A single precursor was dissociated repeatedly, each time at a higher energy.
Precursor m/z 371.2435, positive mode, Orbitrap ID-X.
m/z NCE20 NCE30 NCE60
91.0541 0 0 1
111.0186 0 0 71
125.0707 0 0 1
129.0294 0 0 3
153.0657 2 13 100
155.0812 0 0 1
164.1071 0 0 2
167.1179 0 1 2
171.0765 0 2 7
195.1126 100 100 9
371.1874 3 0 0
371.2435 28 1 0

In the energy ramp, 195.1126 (C10H15N2O2+) starts as the base peak and 153.0657 (C7H9N2O2+) ends as it.
1. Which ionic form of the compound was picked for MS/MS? [M+H]+
2. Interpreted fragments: 195.1126 C10H15N2O2+; 153.0657 C7H9N2O2+
3. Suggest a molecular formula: C21H30N4O2
4. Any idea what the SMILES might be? CCCOc1nn(CCC)cc1C(=O)N1CCN(Cc2ccccc2)CC1
